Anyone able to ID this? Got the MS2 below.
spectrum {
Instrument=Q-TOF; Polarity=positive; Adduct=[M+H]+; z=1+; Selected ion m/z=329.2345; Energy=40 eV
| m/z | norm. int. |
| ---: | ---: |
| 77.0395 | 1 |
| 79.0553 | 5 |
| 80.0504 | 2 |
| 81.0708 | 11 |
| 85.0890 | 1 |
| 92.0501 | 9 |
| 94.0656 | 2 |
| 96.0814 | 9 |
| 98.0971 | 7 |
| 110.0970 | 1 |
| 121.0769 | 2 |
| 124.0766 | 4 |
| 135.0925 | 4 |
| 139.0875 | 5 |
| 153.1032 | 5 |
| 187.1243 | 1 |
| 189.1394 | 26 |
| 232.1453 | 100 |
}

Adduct [M+H]+ -> M = 329.2345 - 1.0073 = 328.2272 Da
How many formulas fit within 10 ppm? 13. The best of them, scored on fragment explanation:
C19H28N4O +2.8 ppm, 90%
C9H26F2N10O +4.0 ppm, 69%
C12H25FN10 +7.5 ppm, 31%
Assigned: C19H28N4O; ppm error +2.8; rings + double bonds 8.
Proposed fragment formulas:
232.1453 C13H18N3O+, loss of C6H11N
189.1394 C12H17N2+, loss of C7H12N2O
96.0814 C6H10N+, loss of C13H19N3O
92.0501 C6H6N+, loss of C13H23N3O
81.0708 C6H9+, loss of C13H20N4O
Fragment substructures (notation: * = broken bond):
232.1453 *C(=O)NCC1CCN(Cc2ccncc2)CC1
189.1394 *CC1CCN(Cc2ccncc2)CC1
96.0814 *N1CC2CC1(C)C2
92.0501 *Cc1ccncc1
Annotation: CC12CC(CN1C(=O)NCC1CCN(Cc3ccncc3)CC1)C2, C19H28N4O
